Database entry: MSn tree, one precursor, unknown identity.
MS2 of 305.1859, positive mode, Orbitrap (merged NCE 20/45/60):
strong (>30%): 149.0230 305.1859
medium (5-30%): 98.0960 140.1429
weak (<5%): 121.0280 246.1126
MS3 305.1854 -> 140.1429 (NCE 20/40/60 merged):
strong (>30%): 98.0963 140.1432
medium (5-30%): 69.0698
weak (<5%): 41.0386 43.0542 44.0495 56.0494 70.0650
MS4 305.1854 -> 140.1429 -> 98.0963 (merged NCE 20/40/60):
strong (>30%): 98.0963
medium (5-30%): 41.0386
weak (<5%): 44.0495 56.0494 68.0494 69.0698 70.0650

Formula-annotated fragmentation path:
C17H25N2O3+ -(C8H7NO3)-> C9H18N+ -(C3H6)-> C6H12N+
ADDUCT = [M+H]+
FORMULA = C17H24N2O3
SMILES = CC(C)N1CCC(CNC(=O)c2ccc3c(c2)OCO3)CC1
